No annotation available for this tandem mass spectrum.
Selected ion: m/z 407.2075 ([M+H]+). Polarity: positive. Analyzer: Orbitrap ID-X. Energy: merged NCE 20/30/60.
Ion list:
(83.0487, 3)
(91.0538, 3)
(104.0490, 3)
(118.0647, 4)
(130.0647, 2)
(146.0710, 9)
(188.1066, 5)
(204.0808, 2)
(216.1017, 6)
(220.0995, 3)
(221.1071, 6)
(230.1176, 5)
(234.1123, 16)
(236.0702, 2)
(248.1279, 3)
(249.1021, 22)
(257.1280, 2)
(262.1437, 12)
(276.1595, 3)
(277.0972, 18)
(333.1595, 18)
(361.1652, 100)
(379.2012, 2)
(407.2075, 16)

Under [M+H]+, neutral M equals 407.2075 - 1.0073 = 406.2002 Da.
Formula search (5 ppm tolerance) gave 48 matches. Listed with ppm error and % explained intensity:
C13H24F2N10O3 +0.3 ppm, 96%
C23H26N4O3 -0.7 ppm, 100%
C14H28FN8O3P -0.9 ppm, 98%
C16H26N10OS -2.3 ppm, 89%
Taking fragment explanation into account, C23H26N4O3 ranks highest (-0.7 ppm; RDBE 13).
Interpretation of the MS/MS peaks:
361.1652 C21H21N4O2+, loss of ethanol (C2H6O)
333.1595 C21H21N2O2+, loss of C2H6N2O
277.0972 C17H13N2O2+, loss of C6H14N2O
249.1021 C16H13N2O+, loss of C7H14N2O2
234.1123 C13H16NO3+, loss of C10H11N3
The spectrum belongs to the C23H26N4O3 compound CCOC(=O)C1=C(C)NC2=C(C(=O)CC(C)(C)C2)C1c1cn(-c2ccccc2)nn1.
